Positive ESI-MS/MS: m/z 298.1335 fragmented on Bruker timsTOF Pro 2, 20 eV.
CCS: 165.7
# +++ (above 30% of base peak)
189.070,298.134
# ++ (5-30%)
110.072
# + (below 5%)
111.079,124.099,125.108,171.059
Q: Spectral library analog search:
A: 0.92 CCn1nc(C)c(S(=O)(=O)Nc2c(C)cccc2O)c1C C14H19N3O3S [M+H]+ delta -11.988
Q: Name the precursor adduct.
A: [M+H]+
Q: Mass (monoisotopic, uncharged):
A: 297.1259
Q: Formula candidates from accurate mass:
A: C12H25ClNO3P (+0.6 ppm), C12H16F5N3 (-0.7 ppm), C12H19N5O2S (+0.9 ppm), C11H24ClN3O2S (-5.2 ppm), C10H18F3N5S (+9.2 ppm); 25 CHNOPSFCl formulas within 10 ppm
Q: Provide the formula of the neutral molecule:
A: C12H19N5O2S
Q: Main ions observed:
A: 189.070 C7H13N2O2S+, 125.108 C7H13N2+, 110.072 C5H8N3+
Q: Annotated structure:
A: CCn1nc(C)c(S(=O)(=O)N(C)c2cnn(C)c2)c1C
Q: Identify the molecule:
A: 1-ethyl-N,3,5-trimethyl-N-(1-methyl-1H-pyrazol-4-yl)-1H-pyrazole-4-sulfonamide
